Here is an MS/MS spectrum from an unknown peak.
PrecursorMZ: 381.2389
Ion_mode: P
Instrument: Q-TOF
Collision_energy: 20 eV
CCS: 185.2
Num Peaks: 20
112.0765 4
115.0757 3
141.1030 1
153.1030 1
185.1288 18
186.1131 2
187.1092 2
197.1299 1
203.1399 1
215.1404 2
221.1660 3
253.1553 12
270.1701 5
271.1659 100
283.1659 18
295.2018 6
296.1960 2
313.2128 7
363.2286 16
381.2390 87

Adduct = [M+H]+
Fragments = 363.2286 C20H31N2O4+, 313.2128 C16H29N2O4+, 295.2018 C16H27N2O3+, 283.1659 C14H23N2O4+, 271.1659 C13H23N2O4+, 270.1701 C14H24NO4+, 253.1553 C13H21N2O3+, 185.1288 C9H17N2O2+
Neutral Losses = H2O (water) to 363.2286
Formula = C20H32N2O5
Smiles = C1(C(=O)N2CCN(C(=O)COCC3CCCO3)CCC23CCOCC3)CC1
